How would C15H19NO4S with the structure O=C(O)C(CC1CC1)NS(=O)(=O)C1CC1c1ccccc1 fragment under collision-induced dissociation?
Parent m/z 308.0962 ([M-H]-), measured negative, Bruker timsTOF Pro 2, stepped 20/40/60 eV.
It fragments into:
m/z:
63.962; 79.980; 117.071; 128.071; 148.044; 181.033; 196.044; 308.096
rel_int:
0.04; 0.12; 0.17; 0.03; 0.02; 1.00; 0.27; 0.97
